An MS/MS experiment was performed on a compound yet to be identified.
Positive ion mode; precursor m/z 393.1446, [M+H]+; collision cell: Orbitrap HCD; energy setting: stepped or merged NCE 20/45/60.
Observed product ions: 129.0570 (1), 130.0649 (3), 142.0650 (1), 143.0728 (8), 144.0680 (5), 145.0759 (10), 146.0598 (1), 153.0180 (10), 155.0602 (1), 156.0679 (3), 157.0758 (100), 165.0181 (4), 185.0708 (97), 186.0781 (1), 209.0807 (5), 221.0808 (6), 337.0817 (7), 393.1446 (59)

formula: C22H20N2O5
smiles: CC1(C)CC(=O)c2c(O)cc(OCC(=O)Nc3cccc4ncccc34)cc2O1
